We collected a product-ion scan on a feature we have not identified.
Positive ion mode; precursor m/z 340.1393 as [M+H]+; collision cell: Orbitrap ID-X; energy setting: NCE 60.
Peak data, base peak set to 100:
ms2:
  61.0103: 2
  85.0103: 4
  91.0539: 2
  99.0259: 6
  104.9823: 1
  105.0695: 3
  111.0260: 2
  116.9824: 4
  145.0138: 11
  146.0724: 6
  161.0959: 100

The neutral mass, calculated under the [M+H]+ assumption, is 340.1393 - 1.0073 = 339.1320 Da.
Candidates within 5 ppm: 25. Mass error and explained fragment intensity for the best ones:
C12H26ClN5S2 +0.6 ppm, 92%
C17H25NO2S2 -1.9 ppm, 100%
C10H22FN7OS2 +2.6 ppm, 100%
Equal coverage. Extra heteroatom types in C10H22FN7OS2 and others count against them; C17H25NO2S2 stands (-1.9 ppm, RDBE 6).
Going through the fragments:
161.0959 C11H13O+, loss of C6H13NOS2
146.0724 C10H10O+, loss of C7H16NOS2
145.0138 C6H9S2+, loss of C11H17NO2
116.9824 C4H5S2+, loss of C13H21NO2
99.0259 C5H7S+, loss of C12H19NO2S
The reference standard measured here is 4-Tert-butyl-N-[(6-hydroxy-1,4-dithiepan-6-yl)methyl]benzamide, C17H25NO2S2, O=C(NCC1(O)CSCCSC1)c1ccc(C(C)(C)C)cc1.
